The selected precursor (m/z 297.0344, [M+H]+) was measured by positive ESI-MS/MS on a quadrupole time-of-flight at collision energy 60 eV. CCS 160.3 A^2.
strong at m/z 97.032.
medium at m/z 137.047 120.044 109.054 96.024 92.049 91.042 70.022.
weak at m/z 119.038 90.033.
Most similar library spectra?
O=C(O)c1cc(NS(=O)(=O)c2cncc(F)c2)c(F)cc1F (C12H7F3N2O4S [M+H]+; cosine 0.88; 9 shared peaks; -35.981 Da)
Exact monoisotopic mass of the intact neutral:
296.0267
Formula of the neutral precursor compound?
C12H9FN2O4S
Which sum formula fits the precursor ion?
C12H10FN2O4S+
Fragment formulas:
120.044 C7H6NO+; 92.049 C6H6N+; 91.042 C6H5N+
Neutral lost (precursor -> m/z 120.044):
C5H4FNO3S
Can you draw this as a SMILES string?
O=C(O)c1cccc(NS(=O)(=O)c2cncc(F)c2)c1
